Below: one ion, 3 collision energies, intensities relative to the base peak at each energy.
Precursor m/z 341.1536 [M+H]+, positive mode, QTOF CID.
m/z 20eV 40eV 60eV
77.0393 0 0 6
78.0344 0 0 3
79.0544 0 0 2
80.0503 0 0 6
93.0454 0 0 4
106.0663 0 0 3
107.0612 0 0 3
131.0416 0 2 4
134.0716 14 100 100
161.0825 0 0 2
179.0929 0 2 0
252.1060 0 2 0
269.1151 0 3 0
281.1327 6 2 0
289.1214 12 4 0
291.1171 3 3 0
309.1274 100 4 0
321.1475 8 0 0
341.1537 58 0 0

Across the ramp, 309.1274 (C13H15F2N6O+) is the base peak at the low end and 134.0716 (C7H8N3+) at the high end.
Question: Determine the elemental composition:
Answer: C14H18F2N6O2
Question: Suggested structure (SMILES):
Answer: COCc1nc2n(n1)CC(NC(=O)Cn1ccc(C(F)F)n1)CC2
